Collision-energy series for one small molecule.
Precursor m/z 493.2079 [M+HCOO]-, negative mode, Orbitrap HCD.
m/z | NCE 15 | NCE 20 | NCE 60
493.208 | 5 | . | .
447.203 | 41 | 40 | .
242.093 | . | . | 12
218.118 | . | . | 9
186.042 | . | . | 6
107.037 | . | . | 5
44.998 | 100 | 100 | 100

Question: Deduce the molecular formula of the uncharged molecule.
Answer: C25H28N4O4
Question: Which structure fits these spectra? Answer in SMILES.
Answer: COc1ccc(-n2nc(N3CCCC(C(=O)NCc4cccc(OC)c4)C3)ccc2=O)cc1
Question: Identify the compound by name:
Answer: 1-[1-(4-METHOXYPHENYL)-6-OXO-1,6-DIHYDROPYRIDAZIN-3-YL]-N-[(3-METHOXYPHENYL)METHYL]PIPERIDINE-3-CARBOXAMIDE
